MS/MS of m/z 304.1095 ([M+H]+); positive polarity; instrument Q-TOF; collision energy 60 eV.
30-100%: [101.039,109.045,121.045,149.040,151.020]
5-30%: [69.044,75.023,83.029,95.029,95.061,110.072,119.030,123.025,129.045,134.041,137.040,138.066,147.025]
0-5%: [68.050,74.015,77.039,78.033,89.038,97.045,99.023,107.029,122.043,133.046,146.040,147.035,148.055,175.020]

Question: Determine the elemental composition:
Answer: C15H14FN3O3
Question: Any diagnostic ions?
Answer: 109.045 = fluorobenzyl
Question: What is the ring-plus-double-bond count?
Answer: 10
Question: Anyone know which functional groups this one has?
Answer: lactone; amide; benzene ring; pyrazole; aryl fluoride
Question: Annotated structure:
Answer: Cc1n[nH]c(C)c1NC(=O)C1Cc2ccc(F)cc2C(=O)O1
